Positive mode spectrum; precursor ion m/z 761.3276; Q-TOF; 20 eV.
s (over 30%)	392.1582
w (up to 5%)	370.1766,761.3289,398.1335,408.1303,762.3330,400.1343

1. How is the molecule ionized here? [2M+Na]+
2. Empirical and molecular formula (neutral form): C20H23N3O4
